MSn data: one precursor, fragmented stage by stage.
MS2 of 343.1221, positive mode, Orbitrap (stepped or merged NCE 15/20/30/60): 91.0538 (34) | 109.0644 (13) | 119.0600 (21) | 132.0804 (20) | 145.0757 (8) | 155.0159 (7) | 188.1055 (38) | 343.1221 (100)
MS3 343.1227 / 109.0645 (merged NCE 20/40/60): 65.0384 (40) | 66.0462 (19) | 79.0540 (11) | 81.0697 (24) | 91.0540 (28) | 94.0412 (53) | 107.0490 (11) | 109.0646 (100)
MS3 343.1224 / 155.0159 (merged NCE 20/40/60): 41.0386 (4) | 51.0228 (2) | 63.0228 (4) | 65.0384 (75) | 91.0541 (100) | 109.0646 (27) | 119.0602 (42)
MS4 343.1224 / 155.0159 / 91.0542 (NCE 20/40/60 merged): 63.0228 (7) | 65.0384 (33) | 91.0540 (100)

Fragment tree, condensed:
C17H19N4O2S+, minus C10H12N4 gives C7H7O2S+, minus O2S gives C7H7+
ADDUCT	[M+H]+
FORMULA	C17H18N4O2S
SMILES	Cc1ccc(S(=O)(=O)n2nc(-c3ccc(C)c(C)c3)nc2N)cc1
NAME	3-(3,4-DIMETHYLPHENYL)-1-(4-METHYLBENZENESULFONYL)-1H-1,2,4-TRIAZOL-5-AMINE
